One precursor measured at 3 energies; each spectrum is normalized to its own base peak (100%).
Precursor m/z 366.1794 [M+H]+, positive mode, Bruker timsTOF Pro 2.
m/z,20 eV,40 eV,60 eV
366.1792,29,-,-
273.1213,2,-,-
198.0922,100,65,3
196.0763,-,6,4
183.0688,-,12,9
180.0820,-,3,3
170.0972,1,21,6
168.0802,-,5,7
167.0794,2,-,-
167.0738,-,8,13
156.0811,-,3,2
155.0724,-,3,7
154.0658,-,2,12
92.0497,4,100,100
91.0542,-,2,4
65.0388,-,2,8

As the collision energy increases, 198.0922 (C13H12NO+) gives way to 92.0497 (C6H6N+) as the dominant ion.
FRAGMENTS	198.0922 C13H12NO+; 183.0688 C12H9NO+; 92.0497 C6H6N+
FORMULA	C19H22F3N3O
SMILES	c1(COc2ccccc2CNC2CCN(CC(F)(F)F)C2)cccnc1
NAME	N-({2-[(pyridin-3-yl)methoxy]phenyl}methyl)-1-(2,2,2-trifluoroethyl)pyrrolidin-3-amine
